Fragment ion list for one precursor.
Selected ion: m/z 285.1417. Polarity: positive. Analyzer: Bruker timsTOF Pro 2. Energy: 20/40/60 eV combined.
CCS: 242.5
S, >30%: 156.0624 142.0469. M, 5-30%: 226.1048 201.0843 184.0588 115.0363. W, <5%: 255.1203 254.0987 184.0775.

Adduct [M+H]+ -> M = 285.1417 - 1.0073 = 284.1344 Da
Formula: C14H18F2N2O2, +2.8 ppm, RDBE 6 (one of 24 candidates at 10 ppm).
Formulas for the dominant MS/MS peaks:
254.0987 C13H14F2NO2+, loss of methylamine (CH5N)
226.1048 C12H14F2NO+, loss of C2H5NO
201.0843 C9H11F2N2O+, loss of C5H8O
184.0588 C9H8F2NO+, loss of C5H11NO
156.0624 C8H8F2N+, loss of C6H11NO2
142.0469 C7H6F2N+, loss of C7H13NO2
115.0363 C6H5F2+, loss of C8H14N2O2
Possible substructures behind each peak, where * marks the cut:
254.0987 *C(=O)C(NC(=O)CCCC)c1ccc(F)c(F)c1
226.1048 *C(NC(=O)CCCC)c1ccc(F)c(F)c1
201.0843 *NC(C(=O)NC)c1ccc(F)c(F)c1
184.0588 *C(C(=O)NC)c1ccc(F)c(F)c1
Confirmed: CCCCC(=O)NC(C(=O)NC)c1ccc(F)c(F)c1 (C14H18F2N2O2).
